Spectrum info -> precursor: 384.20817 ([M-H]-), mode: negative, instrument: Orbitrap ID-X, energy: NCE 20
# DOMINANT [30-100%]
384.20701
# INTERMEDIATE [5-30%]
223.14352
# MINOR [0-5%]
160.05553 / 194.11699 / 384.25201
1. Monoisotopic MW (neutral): 385.2166
2. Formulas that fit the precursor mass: C15H25F2N9O (+1.1 ppm), C22H28FN3O2 (-2.9 ppm), C16H36ClN3O3S (-3.0 ppm), C12H32ClN9OS (+4.0 ppm), C13H31N5O8 (-4.7 ppm); 28 CHNOPSFCl formulas within 5 ppm
3. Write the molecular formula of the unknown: C22H28FN3O2
4. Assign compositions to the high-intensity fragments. 223.14352 C12H19N2O2-; 160.05553 C10H7FN-
5. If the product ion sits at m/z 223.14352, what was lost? C10H8FN
6. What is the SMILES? O=C(NC1CCCCCC1)C1CC(=O)N(CCc2c[nH]c3ccc(F)cc23)C1
